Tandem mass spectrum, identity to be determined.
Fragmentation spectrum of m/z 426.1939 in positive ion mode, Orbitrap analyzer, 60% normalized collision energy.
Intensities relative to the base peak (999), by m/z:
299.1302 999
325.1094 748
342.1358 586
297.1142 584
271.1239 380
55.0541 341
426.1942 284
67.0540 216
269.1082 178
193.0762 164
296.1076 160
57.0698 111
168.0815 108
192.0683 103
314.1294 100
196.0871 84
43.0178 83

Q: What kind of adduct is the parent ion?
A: [M+H]+
Q: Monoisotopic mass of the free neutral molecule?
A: 425.1852
Q: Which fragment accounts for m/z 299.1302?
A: C19H15N4+
Q: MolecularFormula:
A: C25H23N5O2
Q: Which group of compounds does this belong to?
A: Organoheterocyclic compounds > Pyridines and derivatives > Phenylpyridines
Q: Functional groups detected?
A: amide, benzene ring, pyridine, pyrazole
Q: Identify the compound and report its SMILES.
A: O=C(NC1CCOCC1)c1ccc(-c2cc(-c3cn[nH]c3-c3ccccn3)ccn2)cc1
